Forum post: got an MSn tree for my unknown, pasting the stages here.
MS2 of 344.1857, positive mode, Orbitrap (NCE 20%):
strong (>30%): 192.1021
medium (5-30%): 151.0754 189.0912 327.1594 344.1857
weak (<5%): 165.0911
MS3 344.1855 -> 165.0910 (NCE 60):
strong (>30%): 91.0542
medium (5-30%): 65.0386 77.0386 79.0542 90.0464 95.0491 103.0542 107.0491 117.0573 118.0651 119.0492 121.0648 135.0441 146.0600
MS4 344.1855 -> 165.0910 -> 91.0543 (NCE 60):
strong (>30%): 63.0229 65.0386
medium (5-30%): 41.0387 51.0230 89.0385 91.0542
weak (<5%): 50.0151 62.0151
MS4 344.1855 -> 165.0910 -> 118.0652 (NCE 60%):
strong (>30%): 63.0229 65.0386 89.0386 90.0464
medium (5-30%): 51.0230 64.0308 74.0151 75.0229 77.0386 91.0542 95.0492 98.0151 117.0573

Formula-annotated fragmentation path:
C20H26NO4+ -(C10H13NO2)-> C10H13O2+ -(C3H6O2)-> C7H7+
{"adduct": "[M+H]+", "formula": "C20H25NO4", "smiles": "COc1ccc(CC2NCCc3cc(OC)c(OC)cc32)cc1OC", "name": "Tetrahydropapaverine"}
